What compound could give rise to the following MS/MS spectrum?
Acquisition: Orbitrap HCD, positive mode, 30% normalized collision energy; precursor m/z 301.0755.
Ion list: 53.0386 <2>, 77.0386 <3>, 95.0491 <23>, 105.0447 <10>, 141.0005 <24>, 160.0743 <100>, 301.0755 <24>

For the [M+H]+ case the neutral comes to 301.0755 - 1.0073 = 300.0682 Da.
Only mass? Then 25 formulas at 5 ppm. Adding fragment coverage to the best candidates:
C14H12N4O2S +0.4 ppm, 100%
C11H13FN4O3S -3.4 ppm, 100%
C11H10F2N4O4 +4.0 ppm, 85%
Candidate C14H12N4O2S preferred (+0.4 ppm, RDBE 11); candidates such as C11H13FN4O3S achieve the same coverage only with more heteroatom kinds.
Top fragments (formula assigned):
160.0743 C8H8N4+, loss of C6H5O2S
141.0005 C6H5O2S+, loss of C8H8N4
Which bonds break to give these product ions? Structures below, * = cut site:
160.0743 *n1nc(-c2ccccc2)nc1N
141.0005 *S(=O)(=O)c1ccccc1
We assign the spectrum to 3-phenyl-1-(phenylsulfonyl)-1H-1,2,4-triazol-5-amine, formula C14H12N4O2S, SMILES n1c(-c2ccccc2)nc(N)n1S(=O)(=O)c1ccccc1.
